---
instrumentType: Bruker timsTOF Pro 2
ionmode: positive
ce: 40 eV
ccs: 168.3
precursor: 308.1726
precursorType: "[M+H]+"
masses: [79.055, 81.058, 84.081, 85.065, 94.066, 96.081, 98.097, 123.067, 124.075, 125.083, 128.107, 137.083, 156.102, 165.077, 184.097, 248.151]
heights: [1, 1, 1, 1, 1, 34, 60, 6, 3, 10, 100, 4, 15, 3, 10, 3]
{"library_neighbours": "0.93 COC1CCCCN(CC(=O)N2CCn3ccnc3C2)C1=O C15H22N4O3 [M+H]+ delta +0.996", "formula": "C14H21N5O3", "precursor_ion": "C14H22N5O3+", "fragments": "128.107 C7H14NO+; 98.097 C6H12N+; 96.081 C6H10N+", "smiles": "COC1CCCCN(CC(=O)N2CCn3cnnc3C2)C1=O"}
